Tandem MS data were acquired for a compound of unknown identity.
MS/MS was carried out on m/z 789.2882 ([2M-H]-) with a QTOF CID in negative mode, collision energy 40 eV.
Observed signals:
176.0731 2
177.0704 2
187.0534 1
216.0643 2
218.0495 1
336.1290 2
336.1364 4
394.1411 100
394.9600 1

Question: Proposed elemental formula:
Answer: C21H21N3O5
Question: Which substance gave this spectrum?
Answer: N-(2-methyl-3-oxo-3,4-dihydro-2H-1,4-benzoxazin-6-yl)-2-[3-(2-oxopyrrolidin-1-yl)phenoxy]acetamide
Question: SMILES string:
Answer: N(C(=O)COc1cccc(N2CCCC2=O)c1)c1ccc2c(c1)NC(=O)C(C)O2
